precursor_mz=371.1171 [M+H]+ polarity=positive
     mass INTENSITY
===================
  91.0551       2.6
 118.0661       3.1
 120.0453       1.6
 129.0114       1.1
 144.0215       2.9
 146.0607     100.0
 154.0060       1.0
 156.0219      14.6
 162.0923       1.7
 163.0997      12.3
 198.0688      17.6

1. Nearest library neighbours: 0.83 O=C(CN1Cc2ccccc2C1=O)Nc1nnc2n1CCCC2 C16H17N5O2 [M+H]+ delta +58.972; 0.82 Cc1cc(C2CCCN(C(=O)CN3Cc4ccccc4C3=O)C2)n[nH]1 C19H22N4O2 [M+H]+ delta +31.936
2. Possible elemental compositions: C13H24ClF4O3P (+2.8 ppm), C20H19ClN2O3 (+3.8 ppm), C24H19O2P (-6.6 ppm); 125 CHNOPSFCl formulas within 10 ppm
3. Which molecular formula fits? C20H19ClN2O3
4. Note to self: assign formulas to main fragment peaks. 198.0688 C10H13ClNO+; 156.0219 C7H7ClNO+; 146.0607 C9H8NO+; 118.0661 C8H8N+
5. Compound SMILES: CCC1CN(C(=O)Cc2ccc3c(c2)NC(=O)C3)c2cccc(Cl)c2O1
6. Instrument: Bruker timsTOF Pro 2
7. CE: 40 eV
8. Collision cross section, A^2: 192.6
